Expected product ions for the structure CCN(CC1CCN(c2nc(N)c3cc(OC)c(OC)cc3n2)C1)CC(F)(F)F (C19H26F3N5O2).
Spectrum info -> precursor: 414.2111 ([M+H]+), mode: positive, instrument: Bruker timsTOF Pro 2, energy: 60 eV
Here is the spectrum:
medium: m/z 92.0312, 112.0376, 177.0675, 189.0780, 191.0829, 204.0775, 245.1036, 257.1040, 259.1199, 273.1352, 398.1808
large: m/z 140.0693, 217.0732, 218.0802, 233.1042, 243.0987, 271.1200
Ion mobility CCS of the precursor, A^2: 196.4
